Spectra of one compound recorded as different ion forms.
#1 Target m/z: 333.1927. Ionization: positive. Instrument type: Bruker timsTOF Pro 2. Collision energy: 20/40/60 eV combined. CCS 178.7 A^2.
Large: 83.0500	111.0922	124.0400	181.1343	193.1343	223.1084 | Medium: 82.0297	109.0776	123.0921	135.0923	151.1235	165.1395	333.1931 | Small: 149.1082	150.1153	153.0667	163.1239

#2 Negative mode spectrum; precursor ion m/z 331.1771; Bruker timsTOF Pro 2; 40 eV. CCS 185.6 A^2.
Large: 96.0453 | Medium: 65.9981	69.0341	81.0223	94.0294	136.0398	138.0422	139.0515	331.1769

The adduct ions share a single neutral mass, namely 332.1854 from 333.1927 as [M+H]+; 332.1844 from 331.1771 as [M-H]-.
- What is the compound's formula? C17H24N4O3
- What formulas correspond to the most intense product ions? from the [M+H]+ precursor, 223.1084 C11H15N2O3+, 193.1343 C11H17N2O+, 181.1343 C10H17N2O+, 111.0922 C6H11N2+, 83.0500 C5H7O+
- Top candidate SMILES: Cc1noc(C)c1C(=O)NCC1CCOC1c1c(C)nn(C)c1C
